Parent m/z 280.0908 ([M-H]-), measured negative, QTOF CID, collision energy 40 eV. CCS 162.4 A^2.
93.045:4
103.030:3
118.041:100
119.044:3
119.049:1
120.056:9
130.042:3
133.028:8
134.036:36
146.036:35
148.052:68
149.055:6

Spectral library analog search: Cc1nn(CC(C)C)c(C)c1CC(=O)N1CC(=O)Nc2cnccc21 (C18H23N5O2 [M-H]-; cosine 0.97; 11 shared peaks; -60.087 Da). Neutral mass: 281.0976. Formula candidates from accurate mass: C15H17ClFNO (-0.7 ppm), C13H13F2N3O2 (+1.8 ppm), C16H15N3S (-2.1 ppm), C12H18ClF2NO2 (-4.8 ppm), C8H14ClF2N7 (+4.8 ppm); 22 CHNOPSFCl formulas within 10 ppm. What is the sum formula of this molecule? C13H13F2N3O2. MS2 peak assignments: 148.052 C7H6N3O-; 134.036 C6H4N3O-; 118.041 C6H4N3-. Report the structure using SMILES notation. O=C1CN(C(=O)CC2CC(F)(F)C2)c2ccncc2N1.
